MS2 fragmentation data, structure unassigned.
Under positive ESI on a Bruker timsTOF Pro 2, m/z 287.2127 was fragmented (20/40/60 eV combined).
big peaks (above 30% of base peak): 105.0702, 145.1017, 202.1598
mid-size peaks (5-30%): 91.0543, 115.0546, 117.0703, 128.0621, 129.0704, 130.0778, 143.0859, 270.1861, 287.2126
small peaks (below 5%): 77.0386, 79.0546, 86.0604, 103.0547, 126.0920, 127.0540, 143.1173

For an [M+H]+ ion, the uncharged species has mass 287.2127 - 1.0073 = 286.2054 Da.
Searched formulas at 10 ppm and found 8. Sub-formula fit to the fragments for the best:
C18H26N2O +3.2 ppm, 99%
C8H24F2N8O +4.6 ppm, 7%
C11H23FN8 +8.6 ppm, 53%
No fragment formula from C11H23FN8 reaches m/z 126.0920, yet C18H26N2O explains it as C7H12NO+.
Fragment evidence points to C18H26N2O; deviation +3.2 ppm, 7 rings plus double bonds.
Breaking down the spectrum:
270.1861 C18H24NO+, loss of ammonia (H3N)
202.1598 C14H20N+, loss of C4H7NO
145.1017 C11H13+, loss of C7H14N2O
130.0778 C10H10+, loss of C8H17N2O
129.0704 C10H9+, loss of C8H18N2O
117.0703 C9H9+, loss of C9H18N2O
105.0702 C8H9+, loss of C10H18N2O
Match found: C18H26N2O / Cc1ccccc1C1CC(N(C(=O)C(C)CN)C2CC2)C1
